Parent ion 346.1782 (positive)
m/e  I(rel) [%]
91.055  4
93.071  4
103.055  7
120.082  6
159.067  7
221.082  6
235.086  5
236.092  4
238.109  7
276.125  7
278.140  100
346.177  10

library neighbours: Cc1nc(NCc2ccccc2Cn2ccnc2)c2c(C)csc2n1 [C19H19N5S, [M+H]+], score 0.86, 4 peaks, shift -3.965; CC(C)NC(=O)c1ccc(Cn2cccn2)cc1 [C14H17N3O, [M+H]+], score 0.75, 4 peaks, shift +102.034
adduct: [M+H]+
candidate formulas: C16H28NO5P (+1.2 ppm), C10H28ClN7O2S (-1.3 ppm), C19H19N7 (+2.1 ppm), C18H24ClN5 (-3.2 ppm); 48 CHNOPSFCl formulas within 10 ppm
formula: C19H19N7
fragments: 278.140 C16H16N5+, 276.125 C16H14N5+, 238.109 C13H12N5+, 235.086 C13H9N5+, 221.082 C13H9N4+, 159.067 C8H7N4+, 120.082 C8H10N+, 103.055 C8H7+
diagnostic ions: 91.055 = benzyl/tropylium
smiles: c1ccc(Cn2ccnc2)c(CNc2ncnc3c2ncn3C2CC2)c1
instrument: Bruker timsTOF Pro 2
collision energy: stepped 20/40/60 eV
ccs: 180.8
